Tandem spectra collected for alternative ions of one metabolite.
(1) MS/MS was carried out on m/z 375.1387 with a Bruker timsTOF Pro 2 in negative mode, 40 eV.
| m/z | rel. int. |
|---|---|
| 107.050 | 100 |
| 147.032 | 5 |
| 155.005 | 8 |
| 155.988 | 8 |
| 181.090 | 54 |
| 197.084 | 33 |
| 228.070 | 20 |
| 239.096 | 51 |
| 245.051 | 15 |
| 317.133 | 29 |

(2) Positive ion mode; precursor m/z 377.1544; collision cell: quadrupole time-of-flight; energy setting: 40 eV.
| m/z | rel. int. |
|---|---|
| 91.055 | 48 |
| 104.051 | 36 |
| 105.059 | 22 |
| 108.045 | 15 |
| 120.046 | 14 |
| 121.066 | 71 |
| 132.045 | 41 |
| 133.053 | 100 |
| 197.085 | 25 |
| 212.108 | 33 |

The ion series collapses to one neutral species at 376.1460 from 375.1387 as [M-H]-; 376.1471 from 377.1544 as [M+H]+.
- What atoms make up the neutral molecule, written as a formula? C19H24N2O4S
- Major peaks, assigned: from the [M-H]- precursor, 317.133 C17H21N2O2S-, 245.051 C13H11NO2S-, 239.096 C15H13NO2-, 155.005 C6H5NO2S-, 107.050 C7H7O-
- Report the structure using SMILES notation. Cc1cccc(OCC(=O)Nc2ccc(S(=O)(=O)N(C)C(C)C)cc2)c1
